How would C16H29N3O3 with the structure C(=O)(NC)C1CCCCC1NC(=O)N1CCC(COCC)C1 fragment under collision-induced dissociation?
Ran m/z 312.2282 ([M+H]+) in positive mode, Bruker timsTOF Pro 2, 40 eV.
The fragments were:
ProductMz | intensity | label
:-: | :-: | :-:
81.070 | 52 | C6H9+
84.081 | 66 | C5H10N+
109.065 | 62 | C7H9O+
112.076 | 32 | C6H10NO+
128.071 | 24 | C6H10NO2+
130.123 | 100 | C7H16NO+
140.107 | 39 | C8H14NO+
156.102 | 50 | C8H14NO2+
